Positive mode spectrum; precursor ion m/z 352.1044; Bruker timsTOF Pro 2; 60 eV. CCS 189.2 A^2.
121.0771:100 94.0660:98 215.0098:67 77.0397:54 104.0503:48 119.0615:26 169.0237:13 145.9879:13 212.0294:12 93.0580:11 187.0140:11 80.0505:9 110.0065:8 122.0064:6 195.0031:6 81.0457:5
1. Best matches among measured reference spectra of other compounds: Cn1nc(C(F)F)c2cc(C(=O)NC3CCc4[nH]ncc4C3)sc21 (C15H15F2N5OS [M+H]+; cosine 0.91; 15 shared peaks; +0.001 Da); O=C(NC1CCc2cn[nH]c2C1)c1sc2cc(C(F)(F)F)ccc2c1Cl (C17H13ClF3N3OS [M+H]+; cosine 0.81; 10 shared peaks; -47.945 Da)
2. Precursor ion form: [M+H]+
3. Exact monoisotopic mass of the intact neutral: 351.0965
4. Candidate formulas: C15H15F2N5OS (+1.7 ppm), C18H9N9 (-2.8 ppm), C10H24ClFN3O3PS (+6.5 ppm), C20H15ClFN3 (+9.3 ppm); 92 CHNOPSFCl formulas within 10 ppm
5. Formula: C15H15F2N5OS
6. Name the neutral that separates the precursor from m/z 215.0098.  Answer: C7H11N3
7. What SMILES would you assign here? Cn1nc(C(F)F)c2cc(C(=O)NC3CCc4[nH]cnc4C3)sc21
